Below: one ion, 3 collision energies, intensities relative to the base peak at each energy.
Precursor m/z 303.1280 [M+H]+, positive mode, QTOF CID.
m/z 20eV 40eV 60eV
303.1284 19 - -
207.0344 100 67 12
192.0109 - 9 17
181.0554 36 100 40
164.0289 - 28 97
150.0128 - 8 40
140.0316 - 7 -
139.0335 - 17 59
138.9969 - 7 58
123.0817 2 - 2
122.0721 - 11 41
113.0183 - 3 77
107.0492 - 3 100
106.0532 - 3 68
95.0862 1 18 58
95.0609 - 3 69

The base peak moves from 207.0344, C8H7N4OS+, at the lowest energy to 107.0492, C7H7O+, at the highest.
fragments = 207.0344 C8H7N4OS+; 192.0109 C7H4N4OS+; 181.0554 C7H9N4S+; 164.0289 C7H6N3S+; 150.0128 C6H4N3S+; 139.0335 C6H7N2S+; 138.9969 C5H3N2OS+; 113.0183 C4H5N2S+
formula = C15H18N4OS
smiles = Cn1cc(-c2csc(NC(=O)CC3=CCCCC3)n2)cn1
